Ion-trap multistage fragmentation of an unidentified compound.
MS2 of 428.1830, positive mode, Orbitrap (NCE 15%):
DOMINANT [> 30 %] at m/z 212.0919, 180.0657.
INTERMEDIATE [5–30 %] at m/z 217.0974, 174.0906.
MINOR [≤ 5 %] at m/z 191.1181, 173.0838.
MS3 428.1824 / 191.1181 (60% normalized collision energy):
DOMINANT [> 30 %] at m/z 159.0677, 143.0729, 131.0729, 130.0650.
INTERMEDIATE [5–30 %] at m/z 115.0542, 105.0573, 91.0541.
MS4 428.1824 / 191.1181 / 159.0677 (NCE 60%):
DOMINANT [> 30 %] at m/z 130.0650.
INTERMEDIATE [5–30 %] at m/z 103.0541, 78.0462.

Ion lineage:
C22H26N3O6+, minus C11H11NO5 gives C11H15N2O+, minus CH6N gives C10H9NO+
1. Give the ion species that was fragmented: [M+H]+
2. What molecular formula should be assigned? C22H25N3O6
3. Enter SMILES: COC(=O)c1cc(OC)c(OC)cc1NC(=O)NCCc1c[nH]c2ccc(OC)cc12
